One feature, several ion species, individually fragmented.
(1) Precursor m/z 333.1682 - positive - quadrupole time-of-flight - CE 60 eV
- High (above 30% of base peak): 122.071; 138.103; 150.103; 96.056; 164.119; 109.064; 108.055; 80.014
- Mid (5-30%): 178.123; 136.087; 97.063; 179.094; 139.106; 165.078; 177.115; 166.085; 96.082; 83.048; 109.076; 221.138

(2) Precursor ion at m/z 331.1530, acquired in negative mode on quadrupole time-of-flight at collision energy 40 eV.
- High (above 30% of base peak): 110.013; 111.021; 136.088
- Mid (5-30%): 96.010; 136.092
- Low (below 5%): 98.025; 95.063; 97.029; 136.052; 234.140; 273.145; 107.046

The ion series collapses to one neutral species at 332.1609 from 333.1682 as [M+H]+; 332.1603 from 331.1530 as [M-H]-.
formula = C15H20N6O3
fragments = from the [M-H]- precursor, 136.088 C7H10N3-; 111.021 C4H3N2O2-; 96.010 C4H2NO2-
smiles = CC(NC(=O)Cn1[nH]c(=O)ccc1=O)c1nnc2n1CCCCC2
